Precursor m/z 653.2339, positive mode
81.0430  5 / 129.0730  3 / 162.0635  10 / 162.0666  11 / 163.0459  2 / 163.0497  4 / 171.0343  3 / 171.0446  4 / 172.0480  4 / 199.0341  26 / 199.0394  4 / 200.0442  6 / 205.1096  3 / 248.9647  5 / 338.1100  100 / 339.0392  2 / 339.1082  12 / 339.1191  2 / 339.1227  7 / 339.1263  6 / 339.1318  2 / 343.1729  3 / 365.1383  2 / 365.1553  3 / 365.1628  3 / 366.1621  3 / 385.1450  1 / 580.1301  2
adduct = [2M+Na]+
formula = C16H17N3O4
precursor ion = C32H34N6NaO8+
smiles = C(NC(=O)c1cc(CC)[nH]n1)(C(=O)O)c1ccc2c(c1)CCO2
instrument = Bruker timsTOF Pro 2
collision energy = 20/40/60 eV combined
ccs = 259.6
